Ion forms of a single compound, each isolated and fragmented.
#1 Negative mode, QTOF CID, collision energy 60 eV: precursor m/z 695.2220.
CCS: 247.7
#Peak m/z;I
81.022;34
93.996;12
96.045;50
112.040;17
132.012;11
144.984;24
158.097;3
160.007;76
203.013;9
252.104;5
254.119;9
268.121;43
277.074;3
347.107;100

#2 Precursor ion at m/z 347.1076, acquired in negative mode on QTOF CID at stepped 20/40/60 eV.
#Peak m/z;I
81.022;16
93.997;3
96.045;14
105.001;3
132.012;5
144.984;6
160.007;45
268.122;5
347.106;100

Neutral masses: 348.1146 from 695.2220 as [2M-H]-; 348.1149 from 347.1076 as [M-H]-.
Based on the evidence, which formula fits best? C17H20N2O4S. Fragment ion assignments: from the [M-H]- precursor, 160.007 C5H6NO3S-; 132.012 C4H6NO2S-; 96.045 C5H6NO-; 93.997 CH4NO2S-; 81.022 C4H3NO-. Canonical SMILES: CNS(=O)(=O)c1ccc(C(=O)NC2CCCCc3ccccc32)o1.
